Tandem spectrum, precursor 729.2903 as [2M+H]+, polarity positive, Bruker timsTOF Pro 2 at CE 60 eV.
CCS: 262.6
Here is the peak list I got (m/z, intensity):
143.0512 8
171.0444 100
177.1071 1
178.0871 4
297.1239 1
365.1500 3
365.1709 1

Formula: C21H20N2O4
Smiles: O=C(NC1CCN(C(=O)c2ccco2)CC1)c1cc(O)c2ccccc2c1
